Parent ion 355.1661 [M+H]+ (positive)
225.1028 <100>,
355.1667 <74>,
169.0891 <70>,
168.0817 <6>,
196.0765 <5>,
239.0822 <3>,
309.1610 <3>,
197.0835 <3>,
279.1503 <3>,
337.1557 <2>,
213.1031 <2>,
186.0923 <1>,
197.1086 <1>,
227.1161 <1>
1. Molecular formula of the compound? C20H22N2O4
2. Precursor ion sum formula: C20H23N2O4+
3. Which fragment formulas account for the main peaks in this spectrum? 225.1028 C14H13N2O+, 169.0891 C12H11N+, 168.0817 C12H10N+
4. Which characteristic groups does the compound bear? carboxylic acid, amide, benzene ring, pyridine
5. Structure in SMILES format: O=C(NCC1(C(=O)O)CCOCC1)c1cc(C2CC2)nc2ccccc12
6. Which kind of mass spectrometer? Bruker timsTOF Pro 2
7. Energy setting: 40 eV
8. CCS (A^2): 189.0
